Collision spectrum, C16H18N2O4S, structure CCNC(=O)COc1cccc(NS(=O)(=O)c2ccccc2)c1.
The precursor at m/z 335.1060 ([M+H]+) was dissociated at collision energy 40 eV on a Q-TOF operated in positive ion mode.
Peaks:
+++ (>30%): [77.0389 [C6H5+], 109.0530 [C6H7NO+], 121.0529 [C7H7NO+]]
++ (5-30%): [108.0450 [C6H6NO+], 141.0010 [C6H5O2S+], 149.0475 [C8H7NO2+], 184.0756, 196.0765]
